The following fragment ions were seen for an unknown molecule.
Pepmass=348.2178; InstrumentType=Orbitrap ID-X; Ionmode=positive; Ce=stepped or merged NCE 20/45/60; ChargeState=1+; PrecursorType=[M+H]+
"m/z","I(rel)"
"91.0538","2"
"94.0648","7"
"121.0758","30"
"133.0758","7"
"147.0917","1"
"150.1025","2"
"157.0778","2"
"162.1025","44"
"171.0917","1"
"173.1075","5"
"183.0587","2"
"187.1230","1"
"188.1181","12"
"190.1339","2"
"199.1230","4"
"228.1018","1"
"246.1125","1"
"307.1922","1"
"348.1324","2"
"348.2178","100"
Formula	C21H25N5
Groups	aniline nitrogen; benzene ring; imidazole; pyrimidine
Smiles	Cc1nc2c(c(N3CC(n4c(C(C)C)nc5ccccc54)C3)n1)CCC2
